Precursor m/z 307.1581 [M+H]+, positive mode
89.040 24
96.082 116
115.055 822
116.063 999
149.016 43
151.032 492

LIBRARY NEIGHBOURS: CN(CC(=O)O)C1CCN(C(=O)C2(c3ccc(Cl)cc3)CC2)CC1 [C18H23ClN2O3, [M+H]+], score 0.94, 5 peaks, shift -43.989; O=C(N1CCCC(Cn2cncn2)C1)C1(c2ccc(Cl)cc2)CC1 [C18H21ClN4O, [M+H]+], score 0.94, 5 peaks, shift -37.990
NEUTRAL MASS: 306.1499
FORMULA: C17H23ClN2O
PRECURSOR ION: C17H24ClN2O+
FRAGMENTS: 151.032 C9H8Cl+; 149.016 C9H6Cl+; 116.063 C9H8+; 115.055 C9H7+; 96.082 C6H10N+
RDBE: 7
SMILES: O=C(CC1CCCNCC1)NC1CCc2cc(Cl)ccc21
INSTRUMENT: Bruker timsTOF Pro 2
COLLISION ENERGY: 60 eV
CCS: 179.6
